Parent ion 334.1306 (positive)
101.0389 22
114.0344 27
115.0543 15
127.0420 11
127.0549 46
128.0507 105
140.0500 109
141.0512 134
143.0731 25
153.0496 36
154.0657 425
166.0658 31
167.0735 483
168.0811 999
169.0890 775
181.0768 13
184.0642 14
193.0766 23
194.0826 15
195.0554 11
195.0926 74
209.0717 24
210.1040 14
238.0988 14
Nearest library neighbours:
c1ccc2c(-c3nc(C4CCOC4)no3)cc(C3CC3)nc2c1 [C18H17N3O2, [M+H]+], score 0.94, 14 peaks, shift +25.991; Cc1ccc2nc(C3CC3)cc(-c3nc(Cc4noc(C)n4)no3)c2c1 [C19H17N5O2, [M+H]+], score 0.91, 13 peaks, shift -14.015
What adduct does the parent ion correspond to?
[M+H]+
Exact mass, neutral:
333.1226
Candidate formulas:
C18H15N5O2 (+2.2 ppm), C8H22ClFN7O2P (-3.6 ppm), C10H20ClN9S (-5.3 ppm); 56 CHNOPSFCl formulas within 10 ppm
What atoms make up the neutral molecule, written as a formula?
C18H15N5O2
Molecular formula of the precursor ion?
C18H16N5O2+
Structure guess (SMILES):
Cc1nc(Cc2noc(-c3cc(C4CC4)nc4ccccc34)n2)no1
Instrument:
Bruker timsTOF Pro 2
Which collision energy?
60 eV
Collision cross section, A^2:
185.4
